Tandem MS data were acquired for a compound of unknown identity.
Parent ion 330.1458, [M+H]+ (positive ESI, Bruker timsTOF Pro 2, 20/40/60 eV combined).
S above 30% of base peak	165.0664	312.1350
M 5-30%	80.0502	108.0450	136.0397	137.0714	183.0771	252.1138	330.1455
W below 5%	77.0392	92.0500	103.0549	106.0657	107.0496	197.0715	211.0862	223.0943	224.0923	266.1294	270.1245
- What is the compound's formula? C17H19N3O4
- Predicted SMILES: Cc1nn(C)c(=O)c(C(=O)Nc2ccc(CCC(=O)O)cc2)c1C
- Compound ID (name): 3-[4-(2,5,6-trimethyl-3-oxo-2,3-dihydropyridazine-4-amido)phenyl]propanoic acid
